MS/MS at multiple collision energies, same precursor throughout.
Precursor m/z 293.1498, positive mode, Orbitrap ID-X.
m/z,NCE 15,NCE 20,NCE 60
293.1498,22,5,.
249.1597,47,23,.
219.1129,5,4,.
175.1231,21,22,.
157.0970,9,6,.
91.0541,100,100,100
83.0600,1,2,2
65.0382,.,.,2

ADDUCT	[M+H]+
FORMULA	C15H20N2O4
NAME	1-Benzyl 2-ethyl piperazine-1,2-dicarboxylate
SMILES	CCOC(=O)C1CNCCN1C(=O)OCc1ccccc1
